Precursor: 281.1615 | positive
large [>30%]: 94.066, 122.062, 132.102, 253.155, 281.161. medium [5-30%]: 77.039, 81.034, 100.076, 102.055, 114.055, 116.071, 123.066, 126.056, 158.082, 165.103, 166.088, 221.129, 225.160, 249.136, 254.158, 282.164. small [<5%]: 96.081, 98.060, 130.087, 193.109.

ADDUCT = [M+H]+
NEUTRAL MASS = 280.1535
FORMULA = C13H20N4O3
PRECURSOR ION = C13H21N4O3+
DIAGNOSTIC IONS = 100.076 = methylene-morpholinium
SMILES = COCC1CN(C(=O)C2CCCc3[nH]nnc32)CCO1
NAME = 4-[2-(methoxymethyl)morpholine-4-carbonyl]-4,5,6,7-tetrahydro-1H-1,2,3-benzotriazole
INSTRUMENT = Bruker timsTOF Pro 2
COLLISION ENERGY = 20/40/60 eV combined
CCS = 162.4
